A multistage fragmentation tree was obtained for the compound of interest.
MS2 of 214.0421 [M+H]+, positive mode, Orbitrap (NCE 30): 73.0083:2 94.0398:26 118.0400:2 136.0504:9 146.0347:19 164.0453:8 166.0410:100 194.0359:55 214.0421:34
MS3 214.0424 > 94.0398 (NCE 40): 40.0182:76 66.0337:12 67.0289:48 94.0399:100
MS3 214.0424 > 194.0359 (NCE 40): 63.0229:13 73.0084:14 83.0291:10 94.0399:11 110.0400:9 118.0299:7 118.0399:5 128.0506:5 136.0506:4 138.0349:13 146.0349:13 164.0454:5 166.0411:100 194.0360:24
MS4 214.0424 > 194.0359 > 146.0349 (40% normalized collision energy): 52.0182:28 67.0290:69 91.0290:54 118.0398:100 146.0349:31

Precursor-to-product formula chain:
C8H6F2N3O2+ -(FH)-> C8H5FN3O2+ -(CHFO)-> C7H4N3O+
formula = C8H5F2N3O2
smiles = O=C(O)c1cnc2ccnn2c1C(F)F
name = 7-(difluoromethyl)pyrazolo[1,5-a]pyrimidine-6-carboxylic acid
